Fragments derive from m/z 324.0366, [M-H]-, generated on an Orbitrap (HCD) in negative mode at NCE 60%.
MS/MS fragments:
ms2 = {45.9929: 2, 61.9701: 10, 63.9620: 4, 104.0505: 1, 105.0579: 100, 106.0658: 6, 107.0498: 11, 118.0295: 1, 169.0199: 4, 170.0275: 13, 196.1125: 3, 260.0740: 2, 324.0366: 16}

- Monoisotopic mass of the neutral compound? 325.0442
- Ion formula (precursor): C14H14NO4S2-
- Base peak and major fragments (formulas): 170.0275 C7H8NO2S-; 169.0199 C7H7NO2S-; 61.9701 NOS-
- m/z 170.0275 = C7H8NO2S-
- Mass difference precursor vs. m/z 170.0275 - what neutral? C7H6O2S
- State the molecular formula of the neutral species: C14H15NO4S2
- What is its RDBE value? 8
- Substructure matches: sulfonamide; benzene ring
- Structural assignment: Cc1ccc(S(=O)(=O)NS(=O)(=O)c2ccc(C)cc2)cc1
